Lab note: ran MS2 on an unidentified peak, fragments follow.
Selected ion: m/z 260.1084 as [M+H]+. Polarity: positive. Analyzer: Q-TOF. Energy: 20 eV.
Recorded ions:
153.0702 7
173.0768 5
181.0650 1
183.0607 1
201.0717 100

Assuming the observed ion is [M+H]+, M is 260.1084 - 1.0073 = 259.1011 Da.
Searched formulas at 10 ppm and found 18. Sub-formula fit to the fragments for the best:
C6H16F2N5O2P +0.6 ppm, 100%
C15H14FNO2 +1.0 ppm, 100%
C7H18FN3O4S +3.5 ppm, 100%
C18H13NO +5.4 ppm, 94%
C8H11F2N7O +7.0 ppm, 100%
The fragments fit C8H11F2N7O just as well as C15H14FNO2, but the true formula is C15H14FNO2 (+1.0 ppm, RDBE 9).
Consistent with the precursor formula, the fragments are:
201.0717 C13H10FO+, loss of C2H5NO
173.0768 C12H10F+, loss of C3H5NO2
153.0702 C12H9+, loss of C3H6FNO2
Rough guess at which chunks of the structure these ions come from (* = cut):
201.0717 *Cc1ccccc1Oc1ccccc1F
Everything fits N-{[2-(2-fluorophenoxy)phenyl]methyl}acetamide, C15H14FNO2, SMILES CC(=O)NCc1ccccc1Oc1ccccc1F.
